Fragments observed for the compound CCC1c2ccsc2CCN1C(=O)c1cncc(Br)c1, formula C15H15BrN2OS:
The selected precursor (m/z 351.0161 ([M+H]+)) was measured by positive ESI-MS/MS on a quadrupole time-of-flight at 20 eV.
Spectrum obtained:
151.0577;3
166.0686;100
185.9547;8
212.9661;14
351.0160;41
